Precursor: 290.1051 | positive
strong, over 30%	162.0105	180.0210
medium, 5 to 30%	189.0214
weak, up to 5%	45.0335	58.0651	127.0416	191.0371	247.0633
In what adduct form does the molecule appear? [M+H]+
What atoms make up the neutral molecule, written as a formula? C15H16ClN3O
Please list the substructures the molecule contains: amide, tertiary amine, benzene ring, pyridine, piperazine, aryl chloride
Putative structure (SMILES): c1c(C(=O)N2CCN(C)CC2)nc2ccccc2c1Cl
MS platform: Orbitrap ID-X
CE: NCE 60
